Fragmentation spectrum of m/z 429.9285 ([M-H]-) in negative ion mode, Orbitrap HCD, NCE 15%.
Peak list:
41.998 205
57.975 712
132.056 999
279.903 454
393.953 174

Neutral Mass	430.9356
Formula	C14H11ClIN3OS
Neutral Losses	ClH (hydrogen chloride) to 393.953
Smiles	C(=S)(NC(=O)c1cc(I)ccc1Cl)Nc1cc(C)ccn1
